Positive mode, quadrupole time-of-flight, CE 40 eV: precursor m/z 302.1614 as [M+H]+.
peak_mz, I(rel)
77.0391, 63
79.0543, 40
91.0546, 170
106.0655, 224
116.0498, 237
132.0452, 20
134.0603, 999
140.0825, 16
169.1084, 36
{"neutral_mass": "301.1539", "formula": "C15H19N5O2", "groups": "amide; aniline nitrogen; benzene ring; piperidine", "name": "5-{1-[2-(methylamino)benzoyl]piperidin-3-yl}-2,3-dihydro-1H-1,2,4-triazol-3-one", "smiles": "CNc1ccccc1C(=O)N1CCCC(c2nc(=O)[nH][nH]2)C1"}
